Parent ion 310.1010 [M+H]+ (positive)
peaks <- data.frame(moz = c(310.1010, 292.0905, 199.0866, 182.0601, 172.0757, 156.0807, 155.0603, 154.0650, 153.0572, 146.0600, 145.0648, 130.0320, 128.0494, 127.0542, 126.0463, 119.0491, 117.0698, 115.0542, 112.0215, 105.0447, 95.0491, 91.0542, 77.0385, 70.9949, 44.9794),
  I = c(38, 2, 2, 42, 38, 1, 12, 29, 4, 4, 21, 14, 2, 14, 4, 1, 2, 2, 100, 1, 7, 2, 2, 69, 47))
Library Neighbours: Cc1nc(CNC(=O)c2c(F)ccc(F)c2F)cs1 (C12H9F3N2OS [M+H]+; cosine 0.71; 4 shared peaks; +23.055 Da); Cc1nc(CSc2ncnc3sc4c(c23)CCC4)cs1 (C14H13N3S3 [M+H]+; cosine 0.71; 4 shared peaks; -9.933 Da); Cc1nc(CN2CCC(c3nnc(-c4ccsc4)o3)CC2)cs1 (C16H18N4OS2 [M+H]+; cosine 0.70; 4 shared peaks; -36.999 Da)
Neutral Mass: 309.0936
Formula: C17H15N3OS
Fragments: 182.0601 C12H8NO+; 154.0650 C11H8N+; 112.0215 C5H6NS+
Groups: amide; benzene ring; pyridine; thiazole
Smiles: Cc1nc(CNC(=O)c2cncc(-c3ccccc3)c2)cs1
Instrument: Orbitrap ID-X, MSn scans merged into one pseudo-MS2
Collision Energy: NCE 20/30/40/60 merged
